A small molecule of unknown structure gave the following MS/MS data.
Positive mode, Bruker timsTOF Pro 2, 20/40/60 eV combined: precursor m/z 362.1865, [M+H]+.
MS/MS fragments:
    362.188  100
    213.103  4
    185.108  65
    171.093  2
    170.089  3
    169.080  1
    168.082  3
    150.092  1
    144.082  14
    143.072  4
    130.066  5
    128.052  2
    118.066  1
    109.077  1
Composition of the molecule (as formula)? C22H23N3O2
Elucidated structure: Cc1nn(-c2ccccc2)c(C)c1CC(=O)N1c2ccccc2OCC1C
